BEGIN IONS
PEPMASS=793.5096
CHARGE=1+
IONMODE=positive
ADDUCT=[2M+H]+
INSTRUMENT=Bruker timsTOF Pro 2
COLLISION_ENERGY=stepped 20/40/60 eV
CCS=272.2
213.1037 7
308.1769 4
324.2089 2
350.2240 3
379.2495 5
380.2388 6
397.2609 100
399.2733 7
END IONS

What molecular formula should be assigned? C23H32N4O2. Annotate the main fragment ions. 397.2609 C23H33N4O2+, 379.2495 C23H31N4O+, 308.1769 C19H22N3O+, 213.1037 C13H13N2O+. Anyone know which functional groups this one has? amide, primary amine, benzene ring, piperidine, pyrazole. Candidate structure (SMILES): Cc1cc(C)cc(-n2nc(C(=O)N3CCCC(C4CC(N)CCO4)C3)cc2C)c1. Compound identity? 2-{1-[1-(3,5-dimethylphenyl)-5-methyl-1H-pyrazole-3-carbonyl]piperidin-3-yl}oxan-4-amine.
